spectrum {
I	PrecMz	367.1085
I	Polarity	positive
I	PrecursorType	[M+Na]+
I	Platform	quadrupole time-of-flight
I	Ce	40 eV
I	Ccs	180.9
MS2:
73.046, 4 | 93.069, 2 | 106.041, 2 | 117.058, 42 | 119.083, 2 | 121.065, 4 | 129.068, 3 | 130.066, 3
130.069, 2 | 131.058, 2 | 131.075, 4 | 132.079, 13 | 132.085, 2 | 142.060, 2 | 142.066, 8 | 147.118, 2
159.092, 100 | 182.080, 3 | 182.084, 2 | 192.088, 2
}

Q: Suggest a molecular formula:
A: C18H20N2O3S
Q: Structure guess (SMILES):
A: CCN(c1ccc2[nH]ccc2c1)S(=O)(=O)Cc1cccc(OC)c1
